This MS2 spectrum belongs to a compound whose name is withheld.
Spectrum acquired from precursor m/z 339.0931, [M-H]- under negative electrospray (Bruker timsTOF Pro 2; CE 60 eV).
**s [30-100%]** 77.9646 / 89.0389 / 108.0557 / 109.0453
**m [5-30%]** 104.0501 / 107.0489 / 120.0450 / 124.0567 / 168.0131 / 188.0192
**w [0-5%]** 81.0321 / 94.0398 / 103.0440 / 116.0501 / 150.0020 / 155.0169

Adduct [M-H]- -> M = 339.0931 + 1.0073 = 340.1004 Da
90 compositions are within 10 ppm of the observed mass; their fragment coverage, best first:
C14H17FN4O3S -0.5 ppm, 100%
C15H21N2O3PS -2.0 ppm, 100%
C17H16N4O2S +2.9 ppm, 100%
C11H18F2N4O4S -3.8 ppm, 100%
Both C14H17FN4O3S and C17H16N4O2S annotate the same product ions, yet the formula is C14H17FN4O3S (-0.5 ppm, RDBE 8).
So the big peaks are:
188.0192 C7H7FNO2S-, loss of C7H9N3O
109.0453 C7H6F-, loss of C7H10N4O3S
108.0557 C5H6N3-, loss of C9H10FNO3S
94.0398 C4H4N3-, loss of C10H12FNO3S
89.0389 C7H5-, loss of C7H11FN4O3S
77.9646 NO2S-, loss of C14H16FN3O
Each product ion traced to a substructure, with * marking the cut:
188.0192 *NS(=O)(=O)c1cccc(C)c1F
109.0453 *c1cccc(C)c1F
108.0557 *CCC(*)c1ncn[nH]1
94.0398 *CC(*)c1ncn[nH]1
The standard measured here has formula C14H17FN4O3S and structure Cc1cccc(S(=O)(=O)NCC2CCC(c3ncn[nH]3)O2)c1F.
